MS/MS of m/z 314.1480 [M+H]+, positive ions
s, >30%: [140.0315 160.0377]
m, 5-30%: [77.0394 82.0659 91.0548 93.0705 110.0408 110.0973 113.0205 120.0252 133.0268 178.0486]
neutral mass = 313.1402
formula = C15H18F3N3O
groups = amide; primary amine; pyridine; trifluoromethyl
smiles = NC1CC(NC(=O)Cc2cccc(C(F)(F)F)n2)C12CCC2
name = N-{3-aminospiro[3.3]heptan-1-yl}-2-[6-(trifluoromethyl)pyridin-2-yl]acetamide
instrument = Bruker timsTOF Pro 2
collision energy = 60 eV
ccs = 170.2
